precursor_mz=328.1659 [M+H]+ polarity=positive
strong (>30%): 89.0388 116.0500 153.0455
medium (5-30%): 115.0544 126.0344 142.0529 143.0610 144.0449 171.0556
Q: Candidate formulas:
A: C18H21N3O3 (+1.0 ppm), C13H22ClN7O (+3.6 ppm), C17H26ClNO3 (-4.6 ppm), C9H26N7O2PS (-6.1 ppm), C15H31Cl2NS (+9.8 ppm); 37 CHNOPSFCl formulas within 10 ppm
Q: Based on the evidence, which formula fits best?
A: C18H21N3O3
Q: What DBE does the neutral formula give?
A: 10
Q: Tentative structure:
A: O=C(c1ccccc1-c1cn[nH]c1)N1CCOC(C2CCCO2)C1
Q: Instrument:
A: Bruker timsTOF Pro 2
Q: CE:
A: 60 eV
Q: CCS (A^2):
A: 170.8
